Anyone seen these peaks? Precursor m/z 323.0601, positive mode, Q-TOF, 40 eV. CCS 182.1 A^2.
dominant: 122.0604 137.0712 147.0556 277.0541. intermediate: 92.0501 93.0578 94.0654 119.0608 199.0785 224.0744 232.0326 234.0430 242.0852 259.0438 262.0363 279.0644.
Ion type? [M+H]+
Theoretical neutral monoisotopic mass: 322.0520
Proposed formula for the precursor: C15H13ClFN2O3+
Which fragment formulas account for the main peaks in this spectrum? 277.0541 C14H11ClFN2O+, 147.0556 C8H7N2O+, 137.0712 C7H9N2O+, 122.0604 C7H8NO+, 93.0578 C6H7N+
What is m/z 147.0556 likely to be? C8H7N2O+
Neutral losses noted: CH2O2 (formic acid (or H2O + CO)) to 277.0541
Which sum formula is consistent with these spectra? C15H12ClFN2O3
rdbe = 10
What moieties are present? carboxylic acid, amide, benzene ring, pyridine, aryl fluoride, aryl chloride
Structure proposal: Cc1ccc(C(=O)NC(C(=O)O)c2ccc(Cl)c(F)c2)cn1
